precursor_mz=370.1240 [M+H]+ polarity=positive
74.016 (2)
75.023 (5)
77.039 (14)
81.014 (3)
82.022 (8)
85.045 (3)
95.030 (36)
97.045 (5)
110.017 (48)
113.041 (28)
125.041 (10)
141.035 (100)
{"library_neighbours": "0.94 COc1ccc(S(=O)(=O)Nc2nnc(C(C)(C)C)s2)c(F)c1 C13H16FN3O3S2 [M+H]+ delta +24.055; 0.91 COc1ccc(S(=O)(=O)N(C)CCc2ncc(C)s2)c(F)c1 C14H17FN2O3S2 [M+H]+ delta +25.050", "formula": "C16H20FN3O4S", "smiles": "COc1ccc(S(=O)(=O)Nc2nnc(CC3CCCCC3)o2)c(F)c1", "name": "N-[5-(cyclohexylmethyl)-1,3,4-oxadiazol-2-yl]-2-fluoro-4-methoxybenzene-1-sulfonamide", "instrument": "Bruker timsTOF Pro 2", "collision_energy": "60 eV", "ccs": "187.9"}
